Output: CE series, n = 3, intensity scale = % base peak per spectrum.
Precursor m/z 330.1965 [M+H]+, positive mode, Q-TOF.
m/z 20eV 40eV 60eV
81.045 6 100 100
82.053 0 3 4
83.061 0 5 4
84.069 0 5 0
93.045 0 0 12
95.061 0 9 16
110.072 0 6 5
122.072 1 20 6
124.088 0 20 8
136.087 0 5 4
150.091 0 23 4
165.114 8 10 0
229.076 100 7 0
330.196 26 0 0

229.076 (C8H13N4O2S+) dominates at low energy and 81.045 (C4H5N2+) at high energy.
From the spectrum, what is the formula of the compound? C14H27N5O2S. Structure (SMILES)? CCCN(CCC)S(=O)(=O)N1CCN(Cc2ccn[nH]2)CC1.
